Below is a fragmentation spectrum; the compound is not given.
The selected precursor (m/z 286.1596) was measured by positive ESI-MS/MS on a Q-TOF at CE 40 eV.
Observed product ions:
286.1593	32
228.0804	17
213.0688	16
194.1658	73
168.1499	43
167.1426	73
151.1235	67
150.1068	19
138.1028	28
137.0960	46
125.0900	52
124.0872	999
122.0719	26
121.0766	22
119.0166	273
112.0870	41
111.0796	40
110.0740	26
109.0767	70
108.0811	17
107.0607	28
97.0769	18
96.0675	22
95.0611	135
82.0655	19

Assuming [M+H]+, what neutral mass results? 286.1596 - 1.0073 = 285.1523 Da.
Of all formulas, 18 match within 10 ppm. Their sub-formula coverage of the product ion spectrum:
C11H17F2N7 +3.4 ppm, 95%
C13H23N3O2S +4.3 ppm, 98%
C11H25FNO4P +6.3 ppm, 77%
C10H19N7O3 -9.2 ppm, 79%
No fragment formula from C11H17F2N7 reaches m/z 194.1658, yet C13H23N3O2S explains it as C11H20N3+.
The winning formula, C13H23N3O2S, shows a +4.3 ppm deviation and RDBE 4.
Main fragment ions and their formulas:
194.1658 C11H20N3+, loss of C2H4O2S
168.1499 C9H18N3+, loss of C4H6O2S
151.1235 C9H15N2+, loss of C4H9NO2S
124.0872 C6H10N3+, loss of C7H14O2S
119.0166 C4H7O2S+, loss of C9H17N3
112.0870 C5H10N3+, loss of C8H14O2S
109.0767 C6H9N2+, loss of C7H15NO2S
95.0611 C5H7N2+, loss of C8H17NO2S
The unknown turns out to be 3-{3,5-dimethyl-4-[(2-methylpropyl)amino]-1H-pyrazol-1-yl}-1lambda6-thiolane-1,1-dione; its formula is C13H23N3O2S and its SMILES is Cc1nn(C2CCS(=O)(=O)C2)c(C)c1NCC(C)C.
